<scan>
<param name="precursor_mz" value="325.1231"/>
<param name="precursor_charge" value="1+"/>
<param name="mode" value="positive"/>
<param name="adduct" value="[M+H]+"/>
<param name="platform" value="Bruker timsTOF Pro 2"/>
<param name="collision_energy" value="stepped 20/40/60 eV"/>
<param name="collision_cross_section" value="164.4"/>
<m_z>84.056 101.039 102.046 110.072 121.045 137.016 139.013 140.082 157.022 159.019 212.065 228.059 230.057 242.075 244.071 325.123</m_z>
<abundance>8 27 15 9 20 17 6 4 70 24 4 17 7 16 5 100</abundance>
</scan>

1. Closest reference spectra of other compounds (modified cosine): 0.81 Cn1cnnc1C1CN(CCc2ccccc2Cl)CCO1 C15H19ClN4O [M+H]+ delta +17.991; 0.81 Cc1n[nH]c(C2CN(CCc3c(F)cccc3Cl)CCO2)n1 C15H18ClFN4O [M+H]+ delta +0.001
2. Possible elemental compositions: C15H18ClFN4O (+1.6 ppm), C23H16O2 (+2.4 ppm), C12H18F2N2O6 (+7.8 ppm), C15H23ClF2OS (+9.9 ppm); 58 CHNOPSFCl formulas within 10 ppm
3. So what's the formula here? C15H18ClFN4O
4. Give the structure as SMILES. Cn1cnnc1C1CN(CCc2c(F)cccc2Cl)CCO1
5. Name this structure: 4-[2-(2-chloro-6-fluorophenyl)ethyl]-2-(4-methyl-4H-1,2,4-triazol-3-yl)morpholine
